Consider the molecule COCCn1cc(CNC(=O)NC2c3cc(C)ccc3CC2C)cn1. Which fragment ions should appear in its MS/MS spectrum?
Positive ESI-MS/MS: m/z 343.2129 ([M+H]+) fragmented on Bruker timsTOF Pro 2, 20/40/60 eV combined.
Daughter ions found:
81.046 | 5 [C4H5N2+] / 95.061 | 9 [C5H7N2+] / 105.070 | 22 [C8H9+] / 117.071 | 6 [C9H9+] / 127.087 | 100 [C6H11N2O+] / 129.070 | 6 [C10H9+] /
130.078 | 18 [C10H10+] / 139.087 | 22 [C7H11N2O+] / 143.086 | 4 [C11H11+] / 145.102 | 98 [C11H13+] / 199.120 | 5 [C8H15N4O2+] / 343.214 | 8 [C19H27N4O2+]
